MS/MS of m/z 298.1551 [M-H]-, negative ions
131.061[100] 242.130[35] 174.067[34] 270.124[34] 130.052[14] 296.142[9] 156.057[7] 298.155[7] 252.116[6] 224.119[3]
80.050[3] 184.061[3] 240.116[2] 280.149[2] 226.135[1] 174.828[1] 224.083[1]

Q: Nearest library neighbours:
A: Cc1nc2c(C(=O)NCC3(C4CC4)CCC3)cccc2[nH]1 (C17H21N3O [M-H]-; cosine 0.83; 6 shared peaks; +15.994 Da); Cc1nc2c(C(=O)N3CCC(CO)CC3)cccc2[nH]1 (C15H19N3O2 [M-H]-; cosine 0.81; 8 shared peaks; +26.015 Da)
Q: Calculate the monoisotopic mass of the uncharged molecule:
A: 299.1634
Q: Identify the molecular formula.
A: C17H21N3O2
Q: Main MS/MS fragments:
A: 270.124 C15H16N3O2-, 252.116 C15H14N3O-, 242.130 C14H16N3O-, 174.067 C9H8N3O-, 156.057 C9H6N3-, 131.061 C8H7N2-, 130.052 C8H6N2-
Q: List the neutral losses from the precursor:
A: C2H4 (ethylene) to 270.124
Q: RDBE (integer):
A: 9
Q: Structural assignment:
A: Cc1cc(C(=O)N2CCC(O)C23CCCC3)c2n[nH]cc2c1
Q: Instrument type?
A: Bruker timsTOF Pro 2
Q: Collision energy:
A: 40 eV
Q: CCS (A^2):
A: 183.4
